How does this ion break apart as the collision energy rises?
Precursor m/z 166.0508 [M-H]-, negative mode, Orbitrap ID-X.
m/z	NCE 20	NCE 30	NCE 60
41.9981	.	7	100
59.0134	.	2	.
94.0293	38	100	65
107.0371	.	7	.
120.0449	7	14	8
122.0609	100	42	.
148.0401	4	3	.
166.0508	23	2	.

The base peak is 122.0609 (C7H8NO-) when the collision energy is low and 41.9981 (CNO-) when it is high.
Fragments: 122.0609 C7H8NO-, 120.0449 C7H6NO-, 94.0293 C5H4NO-, 41.9981 CNO-
Formula: C8H9NO3
Smiles: O=C(O)CCc1ccc(=O)[nH]c1
